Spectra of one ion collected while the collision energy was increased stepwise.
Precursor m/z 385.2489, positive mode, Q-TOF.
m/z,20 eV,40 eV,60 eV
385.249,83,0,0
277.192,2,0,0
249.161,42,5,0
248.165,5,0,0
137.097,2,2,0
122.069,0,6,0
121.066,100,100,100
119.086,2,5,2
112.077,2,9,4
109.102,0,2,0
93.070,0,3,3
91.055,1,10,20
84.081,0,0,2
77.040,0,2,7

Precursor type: [M+H]+
Annotated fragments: 249.161 C14H21N2O2+; 121.066 C8H9O+; 91.055 C7H7+
State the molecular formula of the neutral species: C23H32N2O3
Give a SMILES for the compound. COc1ccc(CNC(=O)C2CCN(C(=O)C3CC3C3CCCC3)CC2)cc1
Which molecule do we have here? 1-(2-cyclopentylcyclopropanecarbonyl)-N-[(4-methoxyphenyl)methyl]piperidine-4-carboxamide
